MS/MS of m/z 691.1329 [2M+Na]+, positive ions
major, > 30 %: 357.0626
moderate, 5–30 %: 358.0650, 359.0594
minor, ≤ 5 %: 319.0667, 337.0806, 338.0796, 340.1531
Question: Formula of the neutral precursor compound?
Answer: C16H15ClN2O4
Question: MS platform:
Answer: Bruker timsTOF Pro 2
Question: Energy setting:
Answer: stepped 20/40/60 eV
Question: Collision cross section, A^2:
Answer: 252.2
